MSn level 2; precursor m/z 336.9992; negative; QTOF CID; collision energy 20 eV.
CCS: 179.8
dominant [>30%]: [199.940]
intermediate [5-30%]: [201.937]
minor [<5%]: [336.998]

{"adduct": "[M-H]-", "candidate_formulas": "C13H11ClN4OS2 (+0.6 ppm), C12H11N4O2PS2 (+1.1 ppm), C7H13ClF2N4O3S2 (-6.2 ppm), C14H11Cl2F3O2 (-6.9 ppm); 124 CHNOPSFCl formulas within 10 ppm", "formula": "C13H11ClN4OS2", "fragments": "199.940 C7H3ClNS2-", "groups": "amide; thiophene; imidazole; thiazole; aryl chloride", "smiles": "O=C(NCCn1ccnc1)c1cnc(-c2ccc(Cl)s2)s1"}
